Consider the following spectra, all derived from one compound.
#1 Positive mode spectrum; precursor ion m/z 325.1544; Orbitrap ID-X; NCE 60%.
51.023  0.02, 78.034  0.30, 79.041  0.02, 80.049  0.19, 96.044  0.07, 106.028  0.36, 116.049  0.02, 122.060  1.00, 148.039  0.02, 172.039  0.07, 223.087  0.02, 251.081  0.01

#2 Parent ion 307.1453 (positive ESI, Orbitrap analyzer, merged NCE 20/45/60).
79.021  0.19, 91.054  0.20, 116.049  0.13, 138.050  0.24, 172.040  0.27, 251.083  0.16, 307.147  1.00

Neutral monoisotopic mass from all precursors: 324.1471 from 325.1544 as [M+H]+; 324.1486 from 307.1453 as [M+H-H2O]+.
Give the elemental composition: C19H20N2O3
Write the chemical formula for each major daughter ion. from the [M+H-H2O]+ precursor, 251.083 C15H11N2O2+
What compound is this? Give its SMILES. CCCCN1C(=O)C(O)(CC(=O)c2cccnc2)c2ccccc21
